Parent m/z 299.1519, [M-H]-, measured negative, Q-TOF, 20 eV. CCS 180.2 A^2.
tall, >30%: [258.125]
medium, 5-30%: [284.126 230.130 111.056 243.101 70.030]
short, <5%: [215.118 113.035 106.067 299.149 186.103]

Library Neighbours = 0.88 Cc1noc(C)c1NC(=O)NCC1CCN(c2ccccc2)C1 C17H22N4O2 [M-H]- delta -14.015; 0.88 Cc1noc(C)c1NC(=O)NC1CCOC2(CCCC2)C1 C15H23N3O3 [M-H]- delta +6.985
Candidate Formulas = C16H20N4O2 (+1.8 ppm), C11H21ClN8 (+4.7 ppm), C15H24O6 (+6.3 ppm), C9H17FN10O (+7.0 ppm), C14H19F3N4 (+10.0 ppm); 26 CHNOPSFCl formulas within 10 ppm
Formula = C16H20N4O2
Fragments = 284.126 C15H16N4O2-, 258.125 C14H16N3O2-, 111.056 C5H7N2O-
Smiles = Cc1noc(C)c1NC(=O)NC1CCN(c2ccccc2)C1
